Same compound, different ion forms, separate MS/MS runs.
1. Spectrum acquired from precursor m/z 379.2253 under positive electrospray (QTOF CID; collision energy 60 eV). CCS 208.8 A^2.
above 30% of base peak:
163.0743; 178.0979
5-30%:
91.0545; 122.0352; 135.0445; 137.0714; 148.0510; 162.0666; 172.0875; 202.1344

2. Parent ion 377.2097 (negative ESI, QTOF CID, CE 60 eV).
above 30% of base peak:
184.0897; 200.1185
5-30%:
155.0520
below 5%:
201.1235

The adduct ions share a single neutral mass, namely 378.2180 from 379.2253 as [M+H]+, 378.2170 from 377.2097 as [M-H]-.
Which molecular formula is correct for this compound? C21H26N6O. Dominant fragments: from the [M+H]+ precursor, 202.1344 C12H16N3+, 178.0979 C9H12N3O+, 162.0666 C8H8N3O+, 122.0352 C5H4N3O+, 91.0545 C7H7+. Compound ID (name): N-(2-tert-butylpyrimidin-5-yl)-5-methyl-1-[2-(propan-2-yl)phenyl]-1H-1,2,4-triazole-3-carboxamide. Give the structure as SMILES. Cc1nc(C(=O)Nc2cnc(C(C)(C)C)nc2)nn1-c1ccccc1C(C)C.
